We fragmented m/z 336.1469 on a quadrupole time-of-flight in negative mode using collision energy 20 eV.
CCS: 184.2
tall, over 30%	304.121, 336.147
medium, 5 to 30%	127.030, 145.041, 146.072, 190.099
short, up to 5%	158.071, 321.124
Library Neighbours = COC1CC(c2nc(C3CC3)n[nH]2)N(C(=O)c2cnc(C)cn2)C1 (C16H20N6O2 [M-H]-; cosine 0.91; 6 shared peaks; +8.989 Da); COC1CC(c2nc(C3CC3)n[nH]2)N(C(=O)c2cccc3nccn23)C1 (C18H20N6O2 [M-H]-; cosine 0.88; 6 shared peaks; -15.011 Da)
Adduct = [M-H]-
Formula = C18H19N5O2
Fragments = 304.121 C17H14N5O-, 190.099 C10H12N3O-, 146.072 C8H8N3-, 145.041 C8H5N2O-, 127.030 C8H3N2-
Neutral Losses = CH4O (methanol) to 304.121
Rdbe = 12
Smiles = COC1CC(c2nc(C3CC3)n[nH]2)N(C(=O)c2ccc(C#N)cc2)C1
